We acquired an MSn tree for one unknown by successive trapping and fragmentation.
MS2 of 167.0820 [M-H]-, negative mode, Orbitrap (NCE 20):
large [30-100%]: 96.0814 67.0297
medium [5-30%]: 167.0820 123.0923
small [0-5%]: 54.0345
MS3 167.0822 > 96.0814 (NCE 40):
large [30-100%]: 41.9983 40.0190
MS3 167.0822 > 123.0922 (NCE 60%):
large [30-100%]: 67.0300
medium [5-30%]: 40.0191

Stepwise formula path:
C8H11N2O2- -(CO2)-> C7H11N2-
1. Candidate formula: C8H12N2O2
2. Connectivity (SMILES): CC(C)Cn1nccc1C(=O)O
3. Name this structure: 1-ISOBUTYL-1H-PYRAZOLE-5-CARBOXYLIC ACID
